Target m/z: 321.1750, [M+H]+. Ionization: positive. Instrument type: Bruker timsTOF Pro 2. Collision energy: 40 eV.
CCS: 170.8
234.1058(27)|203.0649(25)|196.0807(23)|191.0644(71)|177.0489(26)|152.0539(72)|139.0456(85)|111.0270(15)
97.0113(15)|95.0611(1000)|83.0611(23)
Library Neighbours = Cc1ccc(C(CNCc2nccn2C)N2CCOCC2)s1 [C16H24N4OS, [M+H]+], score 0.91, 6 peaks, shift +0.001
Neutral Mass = 320.1671
Formula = C16H24N4OS
Groups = tertiary amine; morpholine; thiophene; imidazole
Smiles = CN(Cc1nccn1C)CC(c1cccs1)N1CCOCC1
